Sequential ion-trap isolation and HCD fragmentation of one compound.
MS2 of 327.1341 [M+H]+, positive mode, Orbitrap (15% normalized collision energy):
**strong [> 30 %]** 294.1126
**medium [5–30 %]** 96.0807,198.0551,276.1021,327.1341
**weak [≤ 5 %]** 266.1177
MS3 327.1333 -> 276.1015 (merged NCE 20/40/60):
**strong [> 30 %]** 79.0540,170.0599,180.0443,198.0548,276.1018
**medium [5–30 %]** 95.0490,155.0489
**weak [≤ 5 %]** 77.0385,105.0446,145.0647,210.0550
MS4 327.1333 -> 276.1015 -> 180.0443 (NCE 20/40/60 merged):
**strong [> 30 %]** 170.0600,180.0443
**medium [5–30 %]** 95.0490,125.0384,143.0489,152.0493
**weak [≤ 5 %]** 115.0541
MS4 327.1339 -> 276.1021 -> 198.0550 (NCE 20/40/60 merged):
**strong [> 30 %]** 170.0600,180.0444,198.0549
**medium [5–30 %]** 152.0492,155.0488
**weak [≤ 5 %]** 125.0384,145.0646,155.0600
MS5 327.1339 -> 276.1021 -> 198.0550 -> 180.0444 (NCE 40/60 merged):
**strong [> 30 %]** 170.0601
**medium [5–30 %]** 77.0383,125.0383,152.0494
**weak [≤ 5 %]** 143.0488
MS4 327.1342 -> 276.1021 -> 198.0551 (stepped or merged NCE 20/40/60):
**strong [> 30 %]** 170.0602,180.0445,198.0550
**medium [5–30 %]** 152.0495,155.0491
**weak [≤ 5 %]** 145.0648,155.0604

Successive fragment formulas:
C18H19N2O4+ -(H5NO2)-> C18H14NO2+ -(C6H8O)-> C12H6NO+
C18H19N2O4+ -(H5NO2)-> C18H14NO2+ -(C6H6)-> C12H8NO2+ -(H2O)-> C12H6NO+
Formula	C18H18N2O4
Name	scriptaid
Smiles	O=C(CCCCCN1C(=O)c2cccc3cccc(c23)C1=O)NO
